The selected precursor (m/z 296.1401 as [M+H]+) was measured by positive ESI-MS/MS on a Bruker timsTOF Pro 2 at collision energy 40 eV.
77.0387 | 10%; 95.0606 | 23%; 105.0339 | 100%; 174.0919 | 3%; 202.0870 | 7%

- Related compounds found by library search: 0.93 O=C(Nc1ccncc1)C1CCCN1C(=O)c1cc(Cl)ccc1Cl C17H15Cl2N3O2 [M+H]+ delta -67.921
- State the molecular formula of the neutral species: C17H17N3O2
- Fragment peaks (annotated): 202.0870 C12H12NO2+, 105.0339 C7H5O+, 95.0606 C5H7N2+, 77.0387 C6H5+
- Key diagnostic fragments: 105.0339 = benzoyl; 77.0387 = phenyl
- SMILES: O=C(Nc1ccncc1)C1CCCN1C(=O)c1ccccc1
